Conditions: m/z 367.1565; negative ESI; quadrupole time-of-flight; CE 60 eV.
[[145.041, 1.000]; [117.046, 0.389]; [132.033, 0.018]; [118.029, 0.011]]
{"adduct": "[M-H]-", "candidate_formulas": "C16H30Cl2N2O3 (+1.2 ppm), C20H21FN4O2 (-2.9 ppm), C10H24F4N6O2S (+5.5 ppm), C23H25FOS (+7.5 ppm), C20H24N4OS (-9.0 ppm); 73 CHNOPSFCl formulas within 10 ppm", "formula": "C20H21FN4O2", "rdbe": "12", "groups": "amide; tertiary amine; benzene ring; piperazine; imidazole; aryl fluoride", "smiles": "O=C(Cn1c(=O)[nH]c2ccccc21)N1CCN(Cc2cccc(F)c2)CC1"}
